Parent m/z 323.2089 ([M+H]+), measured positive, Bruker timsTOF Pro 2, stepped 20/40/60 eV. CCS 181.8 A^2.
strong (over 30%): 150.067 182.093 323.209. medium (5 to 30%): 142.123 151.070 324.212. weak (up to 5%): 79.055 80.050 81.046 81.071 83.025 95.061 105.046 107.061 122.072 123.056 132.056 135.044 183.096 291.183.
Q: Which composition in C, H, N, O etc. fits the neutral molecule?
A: C16H26N4O3
Q: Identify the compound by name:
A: N-[3-(2-methoxyethyl)-1-methyl-1H-pyrazol-5-yl]-6-oxa-9-azaspiro[3.6]decane-9-carboxamide
Q: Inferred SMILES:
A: COCCc1cc(NC(=O)N2CCOCC3(CCC3)C2)n(C)n1
